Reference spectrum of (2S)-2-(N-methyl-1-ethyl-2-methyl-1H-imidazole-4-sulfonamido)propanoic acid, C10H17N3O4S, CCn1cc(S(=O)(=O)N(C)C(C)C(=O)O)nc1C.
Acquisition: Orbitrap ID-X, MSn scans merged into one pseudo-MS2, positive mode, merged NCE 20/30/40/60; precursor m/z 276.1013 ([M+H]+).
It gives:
[42.034, 0.03]
[54.034, 0.04]
[56.049, 0.33]
[57.057, 0.03]
[58.065, 0.09]
[68.049, 0.05]
[109.076, 0.11]
[191.048, 1.00]
[230.096, 0.73]
[276.101, 0.23]
